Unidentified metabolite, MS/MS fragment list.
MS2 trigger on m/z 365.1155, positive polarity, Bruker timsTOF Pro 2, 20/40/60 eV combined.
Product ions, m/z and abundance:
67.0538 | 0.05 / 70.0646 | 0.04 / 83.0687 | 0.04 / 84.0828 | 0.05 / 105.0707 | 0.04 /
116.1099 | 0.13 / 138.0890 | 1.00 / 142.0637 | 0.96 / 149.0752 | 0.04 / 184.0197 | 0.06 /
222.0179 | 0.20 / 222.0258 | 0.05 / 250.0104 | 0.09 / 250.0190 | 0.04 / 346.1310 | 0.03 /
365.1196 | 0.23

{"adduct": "[M+Na]+", "formula": "C15H22N2O5S", "smiles": "COC1CCN(S(=O)(=O)NC(Cc2ccccc2)C(=O)O)CC1"}
